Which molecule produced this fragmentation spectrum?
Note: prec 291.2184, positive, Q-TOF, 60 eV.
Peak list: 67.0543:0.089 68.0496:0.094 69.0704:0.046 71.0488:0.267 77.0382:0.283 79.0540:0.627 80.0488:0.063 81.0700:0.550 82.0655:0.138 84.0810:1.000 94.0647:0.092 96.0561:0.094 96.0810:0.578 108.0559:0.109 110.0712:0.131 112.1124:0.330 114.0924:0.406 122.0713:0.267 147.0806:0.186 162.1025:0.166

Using [M+H]+, the arithmetic 291.2184 - 1.0073 gives 290.2111 Da for M.
Neutral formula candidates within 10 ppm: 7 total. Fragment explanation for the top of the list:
C16H26N4O +1.6 ppm, 100%
C13H27FN4O2 -2.3 ppm, 63%
C14H31N2O2P -4.1 ppm, 65%
C15H31ClN2O -4.7 ppm, 37%
C9H23FN10 +6.9 ppm, 78%
m/z 114.0924 is explained by C16H26N4O as C6H12NO+; no subformula of C9H23FN10 matches it.
Best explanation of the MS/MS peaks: C16H26N4O (+1.6 ppm, RDBE 6).
Interpreting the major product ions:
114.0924 C6H12NO+, loss of C10H15N3
96.0810 C6H10N+, loss of C10H17N3O
84.0810 C5H10N+, loss of C11H17N3O; tetrahydropyridinium (piperidine type)
81.0700 C6H9+, loss of C10H18N4O
79.0540 C6H7+, loss of C10H20N4O
Structural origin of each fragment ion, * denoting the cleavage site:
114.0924 *N(*)CCC1(O)CCC1
96.0810 *CN1CCC(*)CC1
84.0810 *C1CCN(*)CC1
81.0700 *CCC1(*)CCC1
Result: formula C16H26N4O, SMILES CN(c1cccnn1)C1CCN(CCC2(O)CCC2)CC1
